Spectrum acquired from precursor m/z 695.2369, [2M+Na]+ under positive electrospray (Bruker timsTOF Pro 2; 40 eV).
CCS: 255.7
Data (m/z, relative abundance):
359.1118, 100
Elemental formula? C18H16N4O3. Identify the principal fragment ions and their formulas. 359.1118 C18H16N4NaO3+.
